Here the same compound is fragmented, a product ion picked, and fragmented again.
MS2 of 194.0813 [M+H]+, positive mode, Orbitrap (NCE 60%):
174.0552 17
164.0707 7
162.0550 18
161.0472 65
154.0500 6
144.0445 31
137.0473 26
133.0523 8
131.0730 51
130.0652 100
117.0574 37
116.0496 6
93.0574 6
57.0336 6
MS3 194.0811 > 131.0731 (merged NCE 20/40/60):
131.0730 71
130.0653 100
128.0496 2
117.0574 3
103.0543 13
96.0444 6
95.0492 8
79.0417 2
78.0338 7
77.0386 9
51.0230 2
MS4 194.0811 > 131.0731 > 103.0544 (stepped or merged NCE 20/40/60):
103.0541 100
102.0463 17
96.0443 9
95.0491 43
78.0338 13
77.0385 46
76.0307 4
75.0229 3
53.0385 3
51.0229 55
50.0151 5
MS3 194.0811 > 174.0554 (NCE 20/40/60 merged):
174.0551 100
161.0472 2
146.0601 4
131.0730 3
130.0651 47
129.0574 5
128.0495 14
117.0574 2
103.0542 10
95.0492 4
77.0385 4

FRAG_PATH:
C10H12NO3+ -(CH3O3)-> C9H9N+ -(CH2N)-> C8H7+
C10H12NO3+ -(H4O)-> C10H8NO2+
Q: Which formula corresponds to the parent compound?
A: C10H11NO3
Q: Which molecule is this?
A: 2-(Oxolan-2-yl)pyridine-4-carboxylic acid
Q: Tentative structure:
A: O=C(O)c1ccnc(C2CCCO2)c1
